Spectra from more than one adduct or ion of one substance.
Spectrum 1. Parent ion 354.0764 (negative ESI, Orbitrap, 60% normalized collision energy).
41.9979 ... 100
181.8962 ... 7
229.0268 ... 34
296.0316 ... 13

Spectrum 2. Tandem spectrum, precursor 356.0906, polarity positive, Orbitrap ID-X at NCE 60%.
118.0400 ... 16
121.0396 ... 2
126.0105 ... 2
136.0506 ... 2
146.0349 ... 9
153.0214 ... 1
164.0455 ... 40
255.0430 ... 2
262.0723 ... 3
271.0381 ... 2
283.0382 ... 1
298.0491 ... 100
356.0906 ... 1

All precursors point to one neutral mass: 355.0837 from 354.0764 as [M-H]-, 355.0833 from 356.0906 as [M+H]+.
formula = C17H14ClN5O2
fragments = from the [M+H]+ precursor, 298.0491 C14H9ClN5O+
smiles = O=c1c2cnc3nc(-c4ccc(Cl)cc4)nn3c2ccn1CCCO
